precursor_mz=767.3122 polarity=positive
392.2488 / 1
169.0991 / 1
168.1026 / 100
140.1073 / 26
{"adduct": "[2M+H]+", "neutral_mass": "383.1515", "formula": "C17H25N3O5S", "name": "2-(cyclopentylformamido)-N-(4-methanesulfonamido-3-methoxyphenyl)propanamide", "smiles": "COc1cc(NC(=O)C(C)NC(=O)C2CCCC2)ccc1NS(C)(=O)=O", "instrument": "Bruker timsTOF Pro 2", "collision_energy": "40 eV", "ccs": "272.7"}
